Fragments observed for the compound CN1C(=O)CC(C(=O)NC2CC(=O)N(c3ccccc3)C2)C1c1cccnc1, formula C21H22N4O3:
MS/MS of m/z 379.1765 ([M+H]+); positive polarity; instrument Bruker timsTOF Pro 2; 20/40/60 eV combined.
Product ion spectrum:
104.0504 7 C7H6N+
117.0587 10 C8H7N+
118.0658 8 C8H8N+
121.0767 11 C7H9N2+
132.0817 17 C9H10N+
160.0768 100 C10H10NO+
220.1089 9 C11H14N3O2+
379.1774 89 C21H23N4O3+
